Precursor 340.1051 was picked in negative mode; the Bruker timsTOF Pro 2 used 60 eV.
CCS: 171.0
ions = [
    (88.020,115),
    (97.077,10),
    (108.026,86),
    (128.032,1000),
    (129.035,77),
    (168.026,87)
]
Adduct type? [M-H]-. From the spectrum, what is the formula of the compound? C14H17F2N5OS. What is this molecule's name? 2-{[(1-butyl-1H-1,2,3,4-tetrazol-5-yl)methyl]sulfanyl}-N-(3,4-difluorophenyl)acetamide. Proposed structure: CCCCn1nnnc1CSCC(=O)Nc1ccc(F)c(F)c1.
